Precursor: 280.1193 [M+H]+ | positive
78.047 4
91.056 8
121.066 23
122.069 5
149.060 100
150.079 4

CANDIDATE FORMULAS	C15H13N5O (0.0 ppm), C14H17NO5 (+4.8 ppm), C7H17F4N5S (-7.4 ppm), C9H15F2N5O3 (-8.1 ppm), C9H17F4NO4 (+9.5 ppm); 21 CHNOPSFCl formulas within 10 ppm
FORMULA	C14H17NO5
SMILES	COc1ccc(C(=O)N2CCOCC2C(=O)O)c(C)c1
NAME	4-(4-methoxy-2-methylbenzoyl)morpholine-3-carboxylic acid
INSTRUMENT	Bruker timsTOF Pro 2
COLLISION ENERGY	20/40/60 eV combined
CCS	229.6
